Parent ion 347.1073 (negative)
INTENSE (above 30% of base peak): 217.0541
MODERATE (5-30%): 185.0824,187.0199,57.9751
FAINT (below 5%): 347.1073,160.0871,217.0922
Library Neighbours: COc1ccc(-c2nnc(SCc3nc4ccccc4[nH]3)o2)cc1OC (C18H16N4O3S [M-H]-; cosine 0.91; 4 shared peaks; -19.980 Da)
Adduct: [M-H]-
Candidate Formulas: C15H22FO6P (+2.2 ppm), C18H16N6S (-3.3 ppm), C12H15F3N6O3 (-3.4 ppm); 50 CHNOPSFCl formulas within 5 ppm
Formula: C18H16N6S
Fragments: 217.0541 C10H9N4S-; 187.0199 C9H5N3S-; 185.0824 C10H9N4-
Name: 1H-benzimidazol-2-ylmethyl 9-ethyl-9H-[1,2,4]triazolo[4,3-a]benzimidazol-3-yl sulfide
Smiles: CCn1c2ccccc2n2c(SCc3nc4ccccc4[nH]3)nnc12
Instrument: Orbitrap ID-X
Collision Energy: 20% (normalized)
